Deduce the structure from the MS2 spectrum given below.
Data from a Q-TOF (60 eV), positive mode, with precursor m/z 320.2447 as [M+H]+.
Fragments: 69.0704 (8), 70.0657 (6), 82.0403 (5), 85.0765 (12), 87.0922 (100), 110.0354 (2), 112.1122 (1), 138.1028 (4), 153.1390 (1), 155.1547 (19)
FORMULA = C17H29N5O
SMILES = CC(C)Cn1cc(NC(=O)N2CCN(C3CCCC3)CC2)cn1
